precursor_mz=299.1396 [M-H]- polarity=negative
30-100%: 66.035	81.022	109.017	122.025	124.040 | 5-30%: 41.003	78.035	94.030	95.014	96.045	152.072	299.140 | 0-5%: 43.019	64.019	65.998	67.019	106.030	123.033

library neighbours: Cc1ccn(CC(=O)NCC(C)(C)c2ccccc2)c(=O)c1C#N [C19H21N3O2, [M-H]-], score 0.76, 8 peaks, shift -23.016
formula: C17H20N2O3
precursor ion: C17H19N2O3-
fragments: 152.072 C8H10NO2-, 124.040 C6H6NO2-, 122.025 C6H4NO2-, 96.045 C5H6NO-, 94.030 C5H4NO-, 78.035 C5H4N-
smiles: CCOc1cn(C)c(C(=O)Nc2ccccc2CC)cc1=O
instrument: Orbitrap ID-X, MSn scans merged into one pseudo-MS2
collision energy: merged NCE 20/30/40/60
